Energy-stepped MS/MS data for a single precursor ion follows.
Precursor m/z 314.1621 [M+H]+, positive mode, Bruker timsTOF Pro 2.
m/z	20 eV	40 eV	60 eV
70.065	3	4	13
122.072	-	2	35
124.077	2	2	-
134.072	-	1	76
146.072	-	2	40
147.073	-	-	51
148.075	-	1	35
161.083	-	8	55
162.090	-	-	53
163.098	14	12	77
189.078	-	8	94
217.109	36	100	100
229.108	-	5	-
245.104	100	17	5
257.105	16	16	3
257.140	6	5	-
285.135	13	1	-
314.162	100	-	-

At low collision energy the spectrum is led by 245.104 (C12H13N4O2+); at high energy, 217.109 (C11H13N4O+) takes over.
1. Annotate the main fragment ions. 285.135 C15H17N4O2+, 257.105 C13H13N4O2+, 245.104 C12H13N4O2+, 217.109 C11H13N4O+, 189.078 C9H9N4O+, 163.098 C8H11N4+, 161.083 C8H9N4+, 146.072 C8H8N3+
2. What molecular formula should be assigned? C16H19N5O2
3. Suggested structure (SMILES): Cc1nn(C)c2ncc(NC(=O)C3CC(=O)N(C4CC4)C3)cc12
4. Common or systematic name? 1-cyclopropyl-N-{1,3-dimethyl-1H-pyrazolo[3,4-b]pyridin-5-yl}-5-oxopyrrolidine-3-carboxamide
